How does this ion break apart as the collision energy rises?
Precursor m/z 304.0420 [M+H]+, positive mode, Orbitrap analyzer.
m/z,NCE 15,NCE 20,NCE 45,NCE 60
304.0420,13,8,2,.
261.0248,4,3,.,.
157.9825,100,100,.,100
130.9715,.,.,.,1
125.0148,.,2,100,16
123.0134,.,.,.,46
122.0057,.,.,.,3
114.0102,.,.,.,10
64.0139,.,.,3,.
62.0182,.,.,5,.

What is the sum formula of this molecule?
C13H10ClN5S
Which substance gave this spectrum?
3-Chloro-4-(1-phenyl-1H-tetrazol-5-ylsulfanyl)-phenylamine
Structure, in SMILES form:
Nc1ccc(Sc2nnnn2-c2ccccc2)c(Cl)c1
